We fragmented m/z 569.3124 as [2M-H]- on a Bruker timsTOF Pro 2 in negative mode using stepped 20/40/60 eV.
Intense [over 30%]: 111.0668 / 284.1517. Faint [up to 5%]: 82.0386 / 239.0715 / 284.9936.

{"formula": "C15H19N5O", "fragments": "284.1517 C15H18N5O-, 111.0668 C4H7N4-", "smiles": "Cc1n[nH]c(CNC(=O)NCC2CC2c2ccccc2)n1", "name": "1-[(3-methyl-1H-1,2,4-triazol-5-yl)methyl]-3-{[(1S,2S)-2-phenylcyclopropyl]methyl}urea"}
